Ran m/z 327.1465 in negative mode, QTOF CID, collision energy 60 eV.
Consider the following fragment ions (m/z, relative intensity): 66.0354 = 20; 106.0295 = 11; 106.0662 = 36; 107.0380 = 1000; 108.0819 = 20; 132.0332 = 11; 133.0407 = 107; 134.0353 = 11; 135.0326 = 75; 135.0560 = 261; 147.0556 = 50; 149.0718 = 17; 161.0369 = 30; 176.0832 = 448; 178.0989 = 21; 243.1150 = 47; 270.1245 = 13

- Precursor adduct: [M-H]-
- Proposed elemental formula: C17H20N4O3
- SMILES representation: Cc1noc(C23CCCC2CN(C(=O)c2ccc(O)nc2C)C3)n1
